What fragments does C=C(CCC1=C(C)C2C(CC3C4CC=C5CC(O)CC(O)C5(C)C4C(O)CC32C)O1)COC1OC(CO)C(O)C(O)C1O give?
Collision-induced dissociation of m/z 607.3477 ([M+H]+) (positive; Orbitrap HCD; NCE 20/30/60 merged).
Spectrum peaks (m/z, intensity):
medium (5-30%): 85.0282, 409.2740, 427.2847. large (30-100%): 249.1638, 267.1745, 285.1853, 303.1959, 445.2948.
